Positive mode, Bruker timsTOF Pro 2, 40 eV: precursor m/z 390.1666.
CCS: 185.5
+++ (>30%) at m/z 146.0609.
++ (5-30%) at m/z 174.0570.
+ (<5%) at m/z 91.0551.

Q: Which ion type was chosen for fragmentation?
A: [M+H]+
Q: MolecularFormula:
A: C19H23N3O6
Q: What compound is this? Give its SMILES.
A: CC(=O)N(CC(=O)O)CC1CN(C(=O)CN2Cc3ccccc3C2=O)CCO1
Q: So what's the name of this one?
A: 2-[N-({4-[2-(1-oxo-2,3-dihydro-1H-isoindol-2-yl)acetyl]morpholin-2-yl}methyl)acetamido]acetic acid
